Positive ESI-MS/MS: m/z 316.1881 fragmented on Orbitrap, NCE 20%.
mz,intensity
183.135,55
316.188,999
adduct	[M+H]+
formula	C15H21N7O
fragments	183.135 C7H15N6+
rdbe	9
smiles	CCNc1nc(NCC)nc(NN=Cc2ccc(OC)cc2)n1
